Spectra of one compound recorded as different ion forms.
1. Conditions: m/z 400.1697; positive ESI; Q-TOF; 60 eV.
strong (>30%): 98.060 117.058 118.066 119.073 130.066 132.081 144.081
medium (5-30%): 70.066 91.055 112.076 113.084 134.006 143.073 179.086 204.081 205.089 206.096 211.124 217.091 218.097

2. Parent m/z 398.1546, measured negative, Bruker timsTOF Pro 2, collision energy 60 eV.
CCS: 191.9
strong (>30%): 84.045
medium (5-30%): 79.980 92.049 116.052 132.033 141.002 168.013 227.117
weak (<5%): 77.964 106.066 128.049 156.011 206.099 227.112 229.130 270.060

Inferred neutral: 399.1624 from 400.1697 as [M+H]+, 399.1619 from 398.1546 as [M-H]-
{"formula": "C21H25N3O3S", "fragments": "from the [M+H]+ precursor, 144.081 C10H10N+; 132.081 C9H10N+; 119.073 C8H9N+; 118.066 C8H8N+; 98.060 C5H8NO+", "smiles": "c1cccc(CN2CC(CCN3CCCC3=O)c3ccccc32)c1S(N)(=O)=O", "name": "2-({3-[2-(2-oxopyrrolidin-1-yl)ethyl]-2,3-dihydro-1H-indol-1-yl}methyl)benzene-1-sulfonamide"}
